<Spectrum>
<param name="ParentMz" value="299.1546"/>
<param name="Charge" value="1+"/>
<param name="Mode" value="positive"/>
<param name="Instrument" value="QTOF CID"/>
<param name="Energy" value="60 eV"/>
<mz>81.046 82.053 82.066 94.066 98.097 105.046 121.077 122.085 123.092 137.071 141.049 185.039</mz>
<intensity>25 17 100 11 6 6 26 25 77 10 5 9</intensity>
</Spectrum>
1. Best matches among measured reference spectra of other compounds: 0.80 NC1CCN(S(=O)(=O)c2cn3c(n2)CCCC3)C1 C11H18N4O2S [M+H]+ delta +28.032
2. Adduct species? [M+H]+
3. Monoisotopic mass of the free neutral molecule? 298.1463
4. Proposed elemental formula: C13H22N4O2S
5. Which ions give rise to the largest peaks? 123.092 C7H11N2+; 121.077 C7H9N2+; 82.066 C5H8N+
6. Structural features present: secondary amine, sulfonamide, pyrrolidine, imidazole
7. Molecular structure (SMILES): CNCC1CCCN1S(=O)(=O)c1cn2c(n1)CCCC2
